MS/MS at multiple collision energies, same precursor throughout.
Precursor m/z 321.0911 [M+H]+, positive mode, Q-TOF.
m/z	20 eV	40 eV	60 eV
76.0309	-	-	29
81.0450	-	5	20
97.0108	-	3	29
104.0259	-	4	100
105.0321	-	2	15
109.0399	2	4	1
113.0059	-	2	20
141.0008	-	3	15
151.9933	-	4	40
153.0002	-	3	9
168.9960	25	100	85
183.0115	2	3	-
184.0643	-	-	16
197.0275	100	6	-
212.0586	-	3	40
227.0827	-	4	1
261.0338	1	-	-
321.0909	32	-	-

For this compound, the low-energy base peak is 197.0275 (C9H9O3S+) and the high-energy base peak is 104.0259 (C7H4O+).
formula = C15H16N2O4S
smiles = CCS(=O)(=O)c1ccccc1C(=O)Nc1cccnc1OC
